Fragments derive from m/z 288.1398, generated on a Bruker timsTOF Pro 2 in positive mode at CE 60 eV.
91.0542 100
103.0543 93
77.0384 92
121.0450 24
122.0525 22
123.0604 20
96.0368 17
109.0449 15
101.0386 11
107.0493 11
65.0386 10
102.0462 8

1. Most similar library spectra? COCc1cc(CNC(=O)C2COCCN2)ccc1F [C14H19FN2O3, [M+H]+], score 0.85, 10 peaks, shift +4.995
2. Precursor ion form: [M+H]+
3. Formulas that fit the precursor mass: C17H18FNO2 (+1.3 ppm), C12H21F4NS (-2.0 ppm), C7H19F2N7OS (-5.1 ppm), C12H18F5NO (+5.8 ppm); 24 CHNOPSFCl formulas within 10 ppm
4. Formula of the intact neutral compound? C17H18FNO2
5. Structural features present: amide; benzene ring; aryl fluoride
6. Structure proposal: Cc1ccc(OCC(=O)NCCc2ccc(F)cc2)cc1
